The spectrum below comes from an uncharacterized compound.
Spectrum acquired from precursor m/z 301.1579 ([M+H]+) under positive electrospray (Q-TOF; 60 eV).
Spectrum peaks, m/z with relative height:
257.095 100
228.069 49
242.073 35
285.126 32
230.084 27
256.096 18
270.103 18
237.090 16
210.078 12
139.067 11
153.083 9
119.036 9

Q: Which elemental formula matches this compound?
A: C15H17FN6
Q: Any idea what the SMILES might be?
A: n1cn(CC)c2ncnc(Nc3cc(F)cc(N(C)C)c3)c12
